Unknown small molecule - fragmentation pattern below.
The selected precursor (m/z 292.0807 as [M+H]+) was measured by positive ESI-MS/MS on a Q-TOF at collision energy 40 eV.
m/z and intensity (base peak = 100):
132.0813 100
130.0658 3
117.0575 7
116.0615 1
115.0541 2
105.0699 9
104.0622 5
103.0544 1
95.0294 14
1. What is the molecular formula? C15H14FNO2S
2. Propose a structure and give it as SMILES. S(=O)(=O)(c1cccc(F)c1)N1CCc2ccccc2C1
